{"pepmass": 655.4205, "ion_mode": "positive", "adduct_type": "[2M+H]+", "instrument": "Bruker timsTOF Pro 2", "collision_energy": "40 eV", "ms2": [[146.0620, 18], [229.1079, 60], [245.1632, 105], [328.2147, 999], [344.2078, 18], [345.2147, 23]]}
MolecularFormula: C18H25N5O
Interpreted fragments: 328.2147 C18H26N5O+, 245.1632 C15H21N2O+, 229.1079 C12H13N4O+
Connectivity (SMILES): c1cc(C(=O)N2CCCC(C)C2)cc(C)c1NCc1ncnn1C
What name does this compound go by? 2-methyl-N-[(1-methyl-1H-1,2,4-triazol-5-yl)methyl]-4-(3-methylpiperidine-1-carbonyl)aniline
